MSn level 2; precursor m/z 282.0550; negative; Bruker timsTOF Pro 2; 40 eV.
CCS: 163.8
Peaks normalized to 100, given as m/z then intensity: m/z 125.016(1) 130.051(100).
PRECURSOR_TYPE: [M-H]-
Candidate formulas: C14H10ClN5 (-0.7 ppm), C13H14ClNO4 (+4.0 ppm), C8H14FN3O5S (-5.5 ppm), C11H10FN3O5 (+6.5 ppm); 39 CHNOPSFCl formulas within 10 ppm
Neutral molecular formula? C13H14ClNO4
Which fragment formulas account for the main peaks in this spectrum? 130.051 C5H8NO3-
Groups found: carboxylic acid, amide, benzene ring, morpholine, aryl chloride
Assigned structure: O=C(O)C1CN(C(=O)Cc2ccccc2Cl)CCO1
